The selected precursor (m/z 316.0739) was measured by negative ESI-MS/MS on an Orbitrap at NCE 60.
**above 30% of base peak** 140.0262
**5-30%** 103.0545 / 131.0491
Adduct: [M-H]-
Formula: C17H16ClNO3
Smiles: Cc1c(Cl)cccc1NC(CC(=O)c1ccccc1)C(=O)O
